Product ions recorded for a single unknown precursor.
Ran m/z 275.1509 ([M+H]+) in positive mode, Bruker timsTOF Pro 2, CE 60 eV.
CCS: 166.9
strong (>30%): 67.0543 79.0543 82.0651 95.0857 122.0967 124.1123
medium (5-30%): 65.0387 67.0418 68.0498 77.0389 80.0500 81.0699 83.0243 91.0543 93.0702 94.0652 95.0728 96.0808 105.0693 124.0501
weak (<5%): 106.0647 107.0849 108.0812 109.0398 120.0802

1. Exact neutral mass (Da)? 274.1430
2. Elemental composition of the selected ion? C14H19N4O2+
3. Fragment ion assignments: 124.1123 C8H14N+; 95.0857 C7H11+; 82.0651 C5H8N+; 79.0543 C6H7+; 67.0543 C5H7+
4. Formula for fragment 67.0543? C5H7+
5. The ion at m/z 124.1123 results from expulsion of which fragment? C6H5N3O2
6. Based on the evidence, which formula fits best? C14H18N4O2
7. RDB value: 8
8. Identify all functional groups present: secondary amine; pyrrolidine
9. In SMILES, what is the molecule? Cc1nc(-c2noc(C34CCCCC3NCC4)n2)co1
10. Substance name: rac-(3aR,7aS)-3a-[3-(2-methyl-1,3-oxazol-4-yl)-1,2,4-oxadiazol-5-yl]-octahydro-1H-indole
